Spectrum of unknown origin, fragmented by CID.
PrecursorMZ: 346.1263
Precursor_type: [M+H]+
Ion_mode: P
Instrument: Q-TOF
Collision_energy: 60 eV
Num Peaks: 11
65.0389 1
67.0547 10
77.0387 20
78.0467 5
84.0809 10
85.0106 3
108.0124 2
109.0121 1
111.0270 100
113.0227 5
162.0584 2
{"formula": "C14H23N3O3S2", "smiles": "CC(c1cccs1)N(C)C(=O)NC1CCN(S(C)(=O)=O)CC1"}
